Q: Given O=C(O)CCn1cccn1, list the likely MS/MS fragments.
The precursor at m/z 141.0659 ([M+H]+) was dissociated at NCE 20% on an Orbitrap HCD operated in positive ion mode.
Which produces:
strong (>30%): 55.018 [C3H3O+] 69.044 [C3H5N2+] 123.055 [C6H7N2O+]
medium (5-30%): 73.028 [C3H5O2+] 141.066 [C6H9N2O2+]
weak (<5%): 86.003
